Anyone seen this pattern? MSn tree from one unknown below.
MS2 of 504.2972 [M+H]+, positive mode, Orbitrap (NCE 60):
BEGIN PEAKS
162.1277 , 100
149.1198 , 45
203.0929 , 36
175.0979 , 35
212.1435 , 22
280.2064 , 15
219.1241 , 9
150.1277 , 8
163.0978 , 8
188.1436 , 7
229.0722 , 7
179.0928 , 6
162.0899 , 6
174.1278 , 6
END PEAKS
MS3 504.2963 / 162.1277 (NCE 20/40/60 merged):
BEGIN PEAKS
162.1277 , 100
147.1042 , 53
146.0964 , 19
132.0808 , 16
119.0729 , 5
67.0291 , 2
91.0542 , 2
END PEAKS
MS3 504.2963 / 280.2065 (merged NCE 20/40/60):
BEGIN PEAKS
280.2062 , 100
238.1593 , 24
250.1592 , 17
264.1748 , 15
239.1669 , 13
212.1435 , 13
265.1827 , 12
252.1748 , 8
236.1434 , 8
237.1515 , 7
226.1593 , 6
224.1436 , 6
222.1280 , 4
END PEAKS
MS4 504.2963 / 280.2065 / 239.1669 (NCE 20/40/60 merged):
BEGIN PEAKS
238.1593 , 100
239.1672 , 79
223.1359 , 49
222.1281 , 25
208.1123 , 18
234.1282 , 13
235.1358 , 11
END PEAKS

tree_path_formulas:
C29H38N5O3+, minus C18H22N4O3 gives C11H16N+
C29H38N5O3+, minus C9H12N4O3 gives C20H26N+, minus C3H5 gives C17H21N+
formula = C29H37N5O3
name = Filibuvir
smiles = CCc1cc(CCC2(C3CCCC3)CC(O)=C(Cc3nc4nc(C)cc(C)n4n3)C(=O)O2)cc(CC)n1
